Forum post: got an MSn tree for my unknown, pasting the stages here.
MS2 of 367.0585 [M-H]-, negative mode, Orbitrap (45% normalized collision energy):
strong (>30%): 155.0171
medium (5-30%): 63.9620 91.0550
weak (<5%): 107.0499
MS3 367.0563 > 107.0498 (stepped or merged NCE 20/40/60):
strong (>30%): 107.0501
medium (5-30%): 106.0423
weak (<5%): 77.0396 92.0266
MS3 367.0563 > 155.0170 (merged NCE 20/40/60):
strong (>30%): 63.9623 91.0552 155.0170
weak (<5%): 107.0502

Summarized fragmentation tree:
C19H15N2O2S2- -(C12H8N2S)-> C7H7O2S-
- Composition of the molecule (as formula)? C19H16N2O2S2
- Proposed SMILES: Cc1ccc(S(=O)(=O)Nc2cc(-c3ccc(C#N)s3)ccc2C)cc1
